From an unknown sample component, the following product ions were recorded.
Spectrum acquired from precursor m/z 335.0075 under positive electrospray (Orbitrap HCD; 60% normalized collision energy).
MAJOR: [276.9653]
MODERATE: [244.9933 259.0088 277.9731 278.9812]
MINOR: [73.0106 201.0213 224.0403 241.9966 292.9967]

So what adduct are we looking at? [M+H]+
Composition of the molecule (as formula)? C15H11ClN2OS2
Predicted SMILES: CC(=O)CSc1ncnc2scc(-c3ccc(Cl)cc3)c12
